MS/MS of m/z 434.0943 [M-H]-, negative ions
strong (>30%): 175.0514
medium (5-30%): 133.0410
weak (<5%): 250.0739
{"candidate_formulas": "C20H22ClN3O4S (-0.9 ppm), C14H23F2NO10S (+1.2 ppm), C15H19F2N5O6S (-1.9 ppm), C19H20ClFN5O2P (-2.6 ppm); 261 CHNOPSFCl formulas within 10 ppm", "formula": "C20H22ClN3O4S", "precursor_ion": "C20H21ClN3O4S-", "rdbe": "11", "smiles": "c1cc(Cl)c(C(=O)Nc2ccc(NC(C)=O)cc2)cc1S(=O)(=O)N1CCCCC1", "instrument": "Bruker timsTOF Pro 2", "collision_energy": "40 eV", "ccs": "209.1"}
